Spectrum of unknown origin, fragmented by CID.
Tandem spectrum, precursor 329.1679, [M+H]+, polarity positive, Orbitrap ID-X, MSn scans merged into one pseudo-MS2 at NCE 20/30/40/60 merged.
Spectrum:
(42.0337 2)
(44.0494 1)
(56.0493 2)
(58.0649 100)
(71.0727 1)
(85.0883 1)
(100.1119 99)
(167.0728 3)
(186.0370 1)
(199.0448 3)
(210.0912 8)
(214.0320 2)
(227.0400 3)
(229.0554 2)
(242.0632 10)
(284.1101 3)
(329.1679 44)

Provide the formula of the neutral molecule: C19H24N2OS. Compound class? Organoheterocyclic compounds > Benzothiazines > Phenothiazines. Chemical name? Levomepromazine. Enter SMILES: COc1ccc2c(c1)N(CC(C)CN(C)C)c1ccccc1S2.
